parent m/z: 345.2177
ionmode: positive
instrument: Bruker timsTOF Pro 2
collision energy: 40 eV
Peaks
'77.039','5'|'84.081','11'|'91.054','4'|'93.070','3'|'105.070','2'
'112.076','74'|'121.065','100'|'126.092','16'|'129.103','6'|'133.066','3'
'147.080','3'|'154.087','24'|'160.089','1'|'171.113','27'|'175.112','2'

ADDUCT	[M+H]+
FORMULA	C20H28N2O3
SMILES	CC(=O)N1CCC(C(=O)NCc2ccc(C)cc2OCC2CC2)CC1
NAME	1-acetyl-N-{[2-(cyclopropylmethoxy)-4-methylphenyl]methyl}piperidine-4-carboxamide
